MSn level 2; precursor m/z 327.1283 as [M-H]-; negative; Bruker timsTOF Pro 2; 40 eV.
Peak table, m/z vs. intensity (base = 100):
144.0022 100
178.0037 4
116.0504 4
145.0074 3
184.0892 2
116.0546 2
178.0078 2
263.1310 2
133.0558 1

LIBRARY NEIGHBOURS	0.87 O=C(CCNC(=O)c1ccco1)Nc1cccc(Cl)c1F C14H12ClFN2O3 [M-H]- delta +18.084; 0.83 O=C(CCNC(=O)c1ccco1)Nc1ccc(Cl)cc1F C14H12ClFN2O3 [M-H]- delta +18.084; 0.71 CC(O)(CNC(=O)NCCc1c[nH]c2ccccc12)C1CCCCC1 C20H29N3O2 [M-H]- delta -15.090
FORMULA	C16H22ClFN2O2
FRAGMENTS	144.0022 C6H4ClFN-
GROUPS	amide; alcohol; tertiary amine; benzene ring; pyrrolidine; aryl fluoride; aryl chloride
SMILES	C(CC(=O)Nc1ccc(Cl)cc1F)N1CCCC1(CC)CO
